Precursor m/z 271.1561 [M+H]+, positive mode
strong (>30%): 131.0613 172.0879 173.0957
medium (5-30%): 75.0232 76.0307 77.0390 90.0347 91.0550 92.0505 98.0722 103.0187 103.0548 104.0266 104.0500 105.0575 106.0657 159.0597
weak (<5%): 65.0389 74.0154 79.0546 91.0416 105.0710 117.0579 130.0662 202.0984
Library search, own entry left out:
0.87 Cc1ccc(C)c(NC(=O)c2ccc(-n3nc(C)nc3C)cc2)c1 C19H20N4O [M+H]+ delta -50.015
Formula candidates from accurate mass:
C15H18N4O (+2.8 ppm), C13H23N2O2P (-3.3 ppm), C14H23ClN2O (-4.0 ppm); 16 CHNOPSFCl formulas within 10 ppm
Molecular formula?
C15H18N4O
Which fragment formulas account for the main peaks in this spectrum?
172.0879 C10H10N3+; 105.0575 C7H7N+; 104.0500 C7H6N+; 98.0722 C4H8N3+; 92.0505 C6H6N+; 77.0390 C6H5+; 76.0307 C6H4+; 75.0232 C6H3+
Proposed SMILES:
Cc1nc(C)n(-c2ccc(C(=O)N3CCCC3)cc2)n1
Instrument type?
Bruker timsTOF Pro 2
CE:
60 eV
Collision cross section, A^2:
173.7
